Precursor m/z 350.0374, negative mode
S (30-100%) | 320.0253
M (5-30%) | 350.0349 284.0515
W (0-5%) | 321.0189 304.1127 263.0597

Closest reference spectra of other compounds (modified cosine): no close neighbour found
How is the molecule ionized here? [M-H]-
Best-fit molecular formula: C15H14ClN3O3S
Main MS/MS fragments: 320.0253 C14H11ClN3O2S-; 284.0515 C14H10N3O2S-
Structure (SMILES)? CC(=O)Nc1ccc(Cl)c(C(=O)Nc2nc3c(s2)COCC3)c1
What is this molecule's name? 2-chloro-5-acetamido-N-{4H,6H,7H-pyrano[4,3-d][1,3]thiazol-2-yl}benzamide
Instrument: Bruker timsTOF Pro 2
Which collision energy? 20 eV
Collision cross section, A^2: 203.3
